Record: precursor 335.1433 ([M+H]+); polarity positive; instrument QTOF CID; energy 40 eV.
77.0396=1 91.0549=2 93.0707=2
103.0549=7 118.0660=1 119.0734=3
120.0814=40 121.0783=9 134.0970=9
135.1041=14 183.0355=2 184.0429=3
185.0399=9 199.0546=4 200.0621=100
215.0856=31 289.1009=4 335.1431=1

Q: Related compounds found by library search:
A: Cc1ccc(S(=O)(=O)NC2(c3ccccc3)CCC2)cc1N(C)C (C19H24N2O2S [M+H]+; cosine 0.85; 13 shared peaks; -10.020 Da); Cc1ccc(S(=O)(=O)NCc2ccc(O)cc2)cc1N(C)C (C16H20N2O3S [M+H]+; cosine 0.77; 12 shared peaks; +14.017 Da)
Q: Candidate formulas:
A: C25H18O (+0.8 ppm), C17H22N2O3S (+2.7 ppm), C10H22F3N4O3P (-6.4 ppm), C11H22ClF3N4O2 (-6.9 ppm); 62 CHNOPSFCl formulas within 10 ppm
Q: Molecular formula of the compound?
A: C17H22N2O3S
Q: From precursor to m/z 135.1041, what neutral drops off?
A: C8H10NO3S
Q: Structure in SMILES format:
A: Cc1ccc(S(=O)(=O)NC(CO)c2ccccc2)cc1N(C)C
